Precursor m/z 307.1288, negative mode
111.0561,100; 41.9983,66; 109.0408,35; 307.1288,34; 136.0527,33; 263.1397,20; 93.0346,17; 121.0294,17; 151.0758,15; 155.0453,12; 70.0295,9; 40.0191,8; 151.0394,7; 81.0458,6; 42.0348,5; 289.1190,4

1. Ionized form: [M-H]-
2. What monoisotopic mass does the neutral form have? 308.1372
3. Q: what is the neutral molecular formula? C15H20N2O5
4. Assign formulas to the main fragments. 111.0561 C5H7N2O-, 109.0408 C5H5N2O-, 41.9983 CNO-
5. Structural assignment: COc1cc(CN2CCNC(=O)C2CC(=O)O)cc(OC)c1
6. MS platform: Orbitrap ID-X, MSn scans merged into one pseudo-MS2
7. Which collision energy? NCE 20/30/40/60 merged
